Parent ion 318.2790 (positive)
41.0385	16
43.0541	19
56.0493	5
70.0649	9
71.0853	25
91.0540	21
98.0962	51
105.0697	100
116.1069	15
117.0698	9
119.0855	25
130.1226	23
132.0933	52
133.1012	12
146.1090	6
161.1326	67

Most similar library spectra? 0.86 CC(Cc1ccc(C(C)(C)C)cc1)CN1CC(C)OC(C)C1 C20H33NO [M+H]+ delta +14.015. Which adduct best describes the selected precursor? [M+H]+. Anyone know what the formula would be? C21H35NO. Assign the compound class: Benzenoids > Benzene and substituted derivatives > Phenylpropanes. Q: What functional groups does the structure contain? tertiary amine, benzene ring, morpholine. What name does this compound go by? Amorolfine. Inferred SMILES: CCC(C)(C)c1ccc(CC(C)CN2CC(C)OC(C)C2)cc1. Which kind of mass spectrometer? Orbitrap ID-X. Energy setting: 60% (normalized).
